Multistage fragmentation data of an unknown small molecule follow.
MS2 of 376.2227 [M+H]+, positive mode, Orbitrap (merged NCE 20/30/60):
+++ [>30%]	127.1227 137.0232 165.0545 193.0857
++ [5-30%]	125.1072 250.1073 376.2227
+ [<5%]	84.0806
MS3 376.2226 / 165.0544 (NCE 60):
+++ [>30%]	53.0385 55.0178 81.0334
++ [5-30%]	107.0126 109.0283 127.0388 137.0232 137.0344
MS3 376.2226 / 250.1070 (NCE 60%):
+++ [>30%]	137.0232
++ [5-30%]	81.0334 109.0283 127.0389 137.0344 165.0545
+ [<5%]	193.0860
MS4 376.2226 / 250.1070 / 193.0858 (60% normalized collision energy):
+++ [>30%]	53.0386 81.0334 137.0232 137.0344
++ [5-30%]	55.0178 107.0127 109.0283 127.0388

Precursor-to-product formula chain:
C20H30N3O4+, minus C11H21N3O gives C9H9O3+
C20H30N3O4+, minus C7H14N2 gives C13H16NO4+, minus C2H3NO gives C11H13O3+
{"formula": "C20H29N3O4", "smiles": "CCOc1ccc(C(=O)NCC(=O)N2CCN3CCCC3C2)cc1OCC"}
